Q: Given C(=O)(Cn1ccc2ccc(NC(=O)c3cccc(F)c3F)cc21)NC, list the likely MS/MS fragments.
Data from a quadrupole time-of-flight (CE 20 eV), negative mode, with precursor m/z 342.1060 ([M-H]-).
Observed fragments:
high (above 30% of base peak): 228.0780 [C12H10N3O2-]	342.1063 [C18H14F2N3O2-]. mid (5-30%): 113.0213 [C6H3F2-]	171.0565 [C10H7N2O-].
